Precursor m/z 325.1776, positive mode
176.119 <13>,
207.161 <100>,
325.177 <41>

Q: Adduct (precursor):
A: [M+H]+
Q: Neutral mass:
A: 324.1699
Q: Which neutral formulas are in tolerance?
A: C17H20N6O (+1.4 ppm), C13H25FN2O6 (+2.0 ppm), C16H33ClS2 (-2.8 ppm), C12H26FN4O3P (-7.2 ppm); 35 CHNOPSFCl formulas within 10 ppm
Q: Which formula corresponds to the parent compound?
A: C17H20N6O
Q: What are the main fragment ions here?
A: 207.161 C11H19N4+, 176.119 C10H14N3+
Q: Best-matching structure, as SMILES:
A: Cc1ccc(N2CCCC(N(C)C(=O)c3cc(C#N)c[nH]3)C2)nn1
Q: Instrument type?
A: Bruker timsTOF Pro 2
Q: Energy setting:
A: 20 eV
Q: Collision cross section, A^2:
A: 174.4
